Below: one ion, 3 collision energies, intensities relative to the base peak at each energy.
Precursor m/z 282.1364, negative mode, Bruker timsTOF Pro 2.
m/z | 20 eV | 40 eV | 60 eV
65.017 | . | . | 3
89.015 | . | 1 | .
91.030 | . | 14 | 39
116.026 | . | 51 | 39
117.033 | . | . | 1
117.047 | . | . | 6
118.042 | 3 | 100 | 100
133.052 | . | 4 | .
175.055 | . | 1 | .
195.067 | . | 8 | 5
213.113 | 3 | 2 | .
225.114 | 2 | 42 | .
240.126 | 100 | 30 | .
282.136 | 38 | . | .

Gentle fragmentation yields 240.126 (C13H14N5-) as the main ion, while stronger fragmentation makes 118.042 (C6H4N3-) the main ion.
adduct: [M-H]-
fragments: 240.126 C13H14N5-, 225.114 C13H13N4-, 118.042 C6H4N3-, 116.026 C6H2N3-, 91.030 C5H3N2-
formula: C15H17N5O
smiles: Cc1nnc(CC2CCC(Nc3ccc(C#N)cn3)C2)o1
name: 6-{[(1S,3R)-3-[(5-methyl-1,3,4-oxadiazol-2-yl)methyl]cyclopentyl]amino}pyridine-3-carbonitrile
